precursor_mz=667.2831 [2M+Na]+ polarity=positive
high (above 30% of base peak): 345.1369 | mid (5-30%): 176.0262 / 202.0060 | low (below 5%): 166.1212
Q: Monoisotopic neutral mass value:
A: 322.1463
Q: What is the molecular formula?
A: C15H22N4O2S
Q: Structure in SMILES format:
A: COCCC1(CNC(=O)NCc2cn3ccsc3n2)CCC1
Q: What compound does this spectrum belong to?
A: 1-({imidazo[2,1-b][1,3]thiazol-6-yl}methyl)-3-{[1-(2-methoxyethyl)cyclobutyl]methyl}urea
Q: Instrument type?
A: Bruker timsTOF Pro 2
Q: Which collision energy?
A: 60 eV
Q: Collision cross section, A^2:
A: 253.0
